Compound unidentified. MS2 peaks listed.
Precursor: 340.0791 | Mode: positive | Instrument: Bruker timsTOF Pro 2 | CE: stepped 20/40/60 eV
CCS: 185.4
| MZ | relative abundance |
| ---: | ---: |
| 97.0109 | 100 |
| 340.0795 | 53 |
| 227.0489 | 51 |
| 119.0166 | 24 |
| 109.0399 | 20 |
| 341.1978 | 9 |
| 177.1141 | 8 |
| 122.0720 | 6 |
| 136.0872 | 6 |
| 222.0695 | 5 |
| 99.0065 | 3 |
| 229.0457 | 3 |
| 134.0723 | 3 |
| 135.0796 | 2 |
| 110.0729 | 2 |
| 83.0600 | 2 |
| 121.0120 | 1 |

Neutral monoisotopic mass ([M+H]+): 340.0791 - 1.0073 = 339.0718 Da
Exam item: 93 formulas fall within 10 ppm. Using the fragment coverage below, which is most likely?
C12H11F2N7OS +1.3 ppm, 96%
C14H17N3O3S2 +2.0 ppm, 96%
C11H13ClF3N5O2 +2.5 ppm, 96%
C12H22NO4PS2 -2.8 ppm, 96%
Parsimony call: C14H17N3O3S2 (+2.0 ppm, RDBE 8) beats C12H11F2N7OS, which covers the fragments equally but needs more heteroatom kinds.
Main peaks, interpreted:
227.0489 C9H11N2O3S+, loss of C5H7NS
222.0695 C10H12N3OS+, loss of C4H6O2S
136.0872 C7H10N3+, loss of C7H8O3S2
134.0723 C7H8N3+, loss of C7H10O3S2
122.0720 C6H8N3+, loss of C8H10O3S2
119.0166 C4H7O2S+, loss of C10H11N3OS
109.0399 C5H5N2O+, loss of C9H13NO2S2
97.0109 C5H5S+, loss of C9H13N3O3S
Proposed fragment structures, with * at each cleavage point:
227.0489 *C(=O)c1cnn(C2CCS(=O)(=O)C2)c1C
222.0695 *n1ncc(C(=O)NCc2ccsc2)c1C
119.0166 *C1CCS(=O)(=O)C1
109.0399 *C(=O)c1cnn(*)c1C
Conclusion: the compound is Cc1c(C(=O)NCc2ccsc2)cnn1C1CCS(=O)(=O)C1, formula C14H17N3O3S2.
